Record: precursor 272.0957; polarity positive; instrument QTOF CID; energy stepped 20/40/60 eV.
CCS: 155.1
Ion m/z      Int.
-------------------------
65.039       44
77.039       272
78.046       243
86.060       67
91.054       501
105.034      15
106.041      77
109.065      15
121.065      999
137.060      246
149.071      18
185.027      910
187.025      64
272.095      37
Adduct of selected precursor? [M+H]+. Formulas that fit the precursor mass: C12H17NO4S (+2.2 ppm), C8H16F2N3O3P (-4.8 ppm), C9H15F2NO6 (+6.2 ppm), C10H20ClFNO2P (-7.4 ppm); 22 CHNOPSFCl formulas within 10 ppm. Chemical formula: C12H17NO4S. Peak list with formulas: 185.027 C8H9O3S+; 121.065 C8H9O+; 106.041 C7H6O+; 91.054 C7H7+; 86.060 C4H8NO+; 78.046 C6H6+; 77.039 C6H5+. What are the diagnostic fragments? 77.039 = phenyl. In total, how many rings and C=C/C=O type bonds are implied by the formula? 5. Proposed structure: COc1ccc(S(=O)(=O)N2CCOCC2)c(C)c1.
